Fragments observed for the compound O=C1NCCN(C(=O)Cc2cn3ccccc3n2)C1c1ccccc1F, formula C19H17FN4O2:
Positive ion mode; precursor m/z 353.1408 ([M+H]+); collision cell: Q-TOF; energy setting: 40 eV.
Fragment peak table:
strong (>30%): 131.0608 [C8H7N2+] 159.0560
medium (5-30%): 105.0451
weak (<5%): 109.0444 [C7H6F+] 124.0561 [C7H7FN+] 167.0995 [C9H12FN2+] 201.1136 [C11H13N4+] 202.0978 [C11H12N3O+]
Collision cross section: 183.5
